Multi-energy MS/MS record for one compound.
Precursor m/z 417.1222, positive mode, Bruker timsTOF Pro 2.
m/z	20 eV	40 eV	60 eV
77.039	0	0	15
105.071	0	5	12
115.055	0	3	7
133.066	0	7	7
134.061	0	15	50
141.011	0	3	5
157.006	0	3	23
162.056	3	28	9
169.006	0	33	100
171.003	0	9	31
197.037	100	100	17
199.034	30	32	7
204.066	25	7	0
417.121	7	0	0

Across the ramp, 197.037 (C10H10ClO2+) is the base peak at the low end and 169.006 (C8H6ClO2+) at the high end.
Precursor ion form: [M+H]+. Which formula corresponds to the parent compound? C21H21ClN2O5. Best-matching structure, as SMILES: C1Oc2ccccc2N(CCC(=O)NCc2cc(Cl)c3c(c2)OCCCO3)C1=O.
